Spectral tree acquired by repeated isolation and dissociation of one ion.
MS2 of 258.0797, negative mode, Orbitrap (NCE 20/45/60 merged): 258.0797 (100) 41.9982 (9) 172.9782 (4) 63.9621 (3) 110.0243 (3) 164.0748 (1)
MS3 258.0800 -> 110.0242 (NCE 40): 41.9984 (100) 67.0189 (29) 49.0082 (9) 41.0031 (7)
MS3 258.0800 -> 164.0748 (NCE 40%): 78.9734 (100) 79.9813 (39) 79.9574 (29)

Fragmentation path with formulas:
C11H16NO4S- -(C6H12O2S)-> C5H4NO2-
C11H16NO4S- -(C5H2O2)-> C6H14NO2S-
adduct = [M-H]-
formula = C11H17NO4S
smiles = N(C(=O)c1ccco1)S(=O)(=O)CC(CC)CC
